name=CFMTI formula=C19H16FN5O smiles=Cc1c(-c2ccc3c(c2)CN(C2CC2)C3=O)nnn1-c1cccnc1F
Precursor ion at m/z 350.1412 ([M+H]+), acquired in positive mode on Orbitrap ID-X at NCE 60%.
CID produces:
252.094 100 C15H11FN3+
130.065 89 C9H8N+
185.071 79
225.103 63
237.083 62
131.073 46
158.060 46 C10H8NO+
280.089 41 C16H11FN3O+
224.075 38
225.082 31
281.097 28
236.075 28
223.067 26
226.111 26
142.065 26 C10H8N+
41.038 22 C3H5+
173.084 21
238.078 20 C14H9FN3+
115.054 18
149.051 17
